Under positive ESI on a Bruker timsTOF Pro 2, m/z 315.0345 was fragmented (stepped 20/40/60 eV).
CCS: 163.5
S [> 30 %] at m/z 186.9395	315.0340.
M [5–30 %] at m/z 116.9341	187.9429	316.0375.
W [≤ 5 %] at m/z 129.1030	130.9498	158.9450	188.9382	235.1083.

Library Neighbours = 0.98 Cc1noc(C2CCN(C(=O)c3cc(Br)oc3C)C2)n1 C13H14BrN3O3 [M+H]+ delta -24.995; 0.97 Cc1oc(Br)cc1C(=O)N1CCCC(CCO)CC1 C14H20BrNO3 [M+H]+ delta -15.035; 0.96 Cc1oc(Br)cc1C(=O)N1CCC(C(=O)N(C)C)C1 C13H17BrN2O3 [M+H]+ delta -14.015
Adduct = [M+H]+
Neutral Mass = 314.0266
Formula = C12H15BrN2O3
Precursor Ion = C12H16BrN2O3+
Fragments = 186.9395 C6H4BrO2+, 158.9450 C5H4BrO+, 116.9341 C3H2Br+
Rdbe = 6
Smiles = Cc1oc(Br)cc1C(=O)N1CCOC2CNCC21
